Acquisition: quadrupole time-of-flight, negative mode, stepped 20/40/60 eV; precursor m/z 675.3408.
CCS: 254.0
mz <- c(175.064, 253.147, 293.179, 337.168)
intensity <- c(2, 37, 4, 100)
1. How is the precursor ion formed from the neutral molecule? [2M-H]-
2. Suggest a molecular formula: C19H22N4O2
3. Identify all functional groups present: carboxylic acid; aniline nitrogen; benzene ring
4. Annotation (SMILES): O=C(O)c1cccc2c1CCCN2Cc1nnc(C2CC2)n1C1CC1
